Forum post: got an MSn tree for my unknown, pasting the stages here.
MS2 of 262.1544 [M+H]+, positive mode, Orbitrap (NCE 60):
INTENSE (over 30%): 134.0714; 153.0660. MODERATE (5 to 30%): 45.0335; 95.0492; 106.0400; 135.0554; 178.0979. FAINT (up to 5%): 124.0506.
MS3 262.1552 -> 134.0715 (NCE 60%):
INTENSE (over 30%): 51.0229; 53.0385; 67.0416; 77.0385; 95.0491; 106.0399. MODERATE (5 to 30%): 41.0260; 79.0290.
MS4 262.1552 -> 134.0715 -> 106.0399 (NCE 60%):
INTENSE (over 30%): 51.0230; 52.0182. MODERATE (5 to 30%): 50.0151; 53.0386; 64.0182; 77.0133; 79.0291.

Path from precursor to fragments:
C14H20N3O2+ -(C7H12O2)-> C7H8N3+ -(C2H4)-> C5H4N3+
1. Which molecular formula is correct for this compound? C14H19N3O2
2. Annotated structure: O=C(c1n[nH]c2c1CCC2)N1CCOCC1C1CC1
